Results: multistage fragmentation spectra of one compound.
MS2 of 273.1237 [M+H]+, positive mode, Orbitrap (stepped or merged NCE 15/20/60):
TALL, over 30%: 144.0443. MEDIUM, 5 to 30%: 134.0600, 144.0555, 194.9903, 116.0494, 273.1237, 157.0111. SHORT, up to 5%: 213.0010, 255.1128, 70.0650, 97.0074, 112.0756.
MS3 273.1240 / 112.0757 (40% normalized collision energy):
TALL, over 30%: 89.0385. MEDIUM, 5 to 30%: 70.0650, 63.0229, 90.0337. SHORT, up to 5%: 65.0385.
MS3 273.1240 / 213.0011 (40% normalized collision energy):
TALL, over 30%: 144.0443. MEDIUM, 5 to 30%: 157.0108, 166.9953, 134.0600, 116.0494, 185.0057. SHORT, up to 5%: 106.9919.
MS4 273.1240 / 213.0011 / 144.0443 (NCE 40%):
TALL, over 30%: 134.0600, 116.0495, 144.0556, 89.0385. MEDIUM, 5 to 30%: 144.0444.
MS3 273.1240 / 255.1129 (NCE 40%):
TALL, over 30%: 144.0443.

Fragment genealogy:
C15H17N2O3+, minus C9H7NO2 gives C6H10NO+
C15H17N2O3+, minus H2O gives C15H15N2O2+
Q: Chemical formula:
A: C15H16N2O3
Q: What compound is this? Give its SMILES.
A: c1c[nH]c2cc(C(=O)N3CCCC3CC(=O)O)ccc12
